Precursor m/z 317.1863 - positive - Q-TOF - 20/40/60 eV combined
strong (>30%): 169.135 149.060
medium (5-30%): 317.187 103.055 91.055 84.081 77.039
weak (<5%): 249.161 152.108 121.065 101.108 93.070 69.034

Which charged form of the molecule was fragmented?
[M+H]+
Based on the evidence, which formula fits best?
C18H24N2O3
Putative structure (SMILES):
C1CC1C(=O)NC1CCN(C(=O)c2cc(CC)ccc2O)CC1
